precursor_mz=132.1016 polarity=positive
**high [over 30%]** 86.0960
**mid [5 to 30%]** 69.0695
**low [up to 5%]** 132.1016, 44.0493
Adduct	[M+H]+
Formula	C6H13NO2
Precursor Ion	C6H14NO2+
Fragments	86.0960 C5H12N+, 69.0695 C5H9+, 44.0493 C2H6N+
Class	Carboxylic acids and derivatives / Amino acids, peptides, and analogues
Np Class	Amino acids and Peptides; Small peptides
Groups	carboxylic acid; primary amine
Smiles	CCC(C)C(N)C(=O)O
Name	l-isoleucine
Reported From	Caenorhabditis elegans, Homo sapiens and others
Instrument	Orbitrap ID-X
Collision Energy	NCE 20
